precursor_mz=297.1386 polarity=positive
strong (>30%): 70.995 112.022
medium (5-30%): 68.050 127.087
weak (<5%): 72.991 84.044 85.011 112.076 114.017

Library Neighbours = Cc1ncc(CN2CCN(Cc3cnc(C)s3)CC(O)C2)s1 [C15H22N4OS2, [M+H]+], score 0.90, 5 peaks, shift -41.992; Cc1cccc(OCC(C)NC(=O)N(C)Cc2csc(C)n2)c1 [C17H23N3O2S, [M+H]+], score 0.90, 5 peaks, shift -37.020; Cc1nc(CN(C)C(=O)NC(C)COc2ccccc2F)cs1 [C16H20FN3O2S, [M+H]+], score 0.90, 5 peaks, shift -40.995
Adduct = [M+H]+
Neutral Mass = 296.1307
Formula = C13H20N4O2S
Groups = imide; tertiary amine; urea; thiazole
Smiles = Cc1ncc(CN(C)CCN2C(=O)NC(C)(C)C2=O)s1
Name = 5,5-dimethyl-3-(2-{methyl[(2-methyl-1,3-thiazol-5-yl)methyl]amino}ethyl)imidazolidine-2,4-dione
Instrument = Bruker timsTOF Pro 2
Collision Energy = 60 eV
Ccs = 166.8
